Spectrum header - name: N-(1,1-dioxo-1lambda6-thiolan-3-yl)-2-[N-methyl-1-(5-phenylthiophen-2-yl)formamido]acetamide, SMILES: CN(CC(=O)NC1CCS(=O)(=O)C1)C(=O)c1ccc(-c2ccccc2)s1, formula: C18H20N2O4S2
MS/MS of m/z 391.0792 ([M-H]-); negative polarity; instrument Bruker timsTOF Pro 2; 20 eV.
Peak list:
98.012 -> I=5, 113.036 -> I=52, 159.028 -> I=13, 231.045 -> I=100, 391.081 -> I=12
CCS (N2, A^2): 197.8
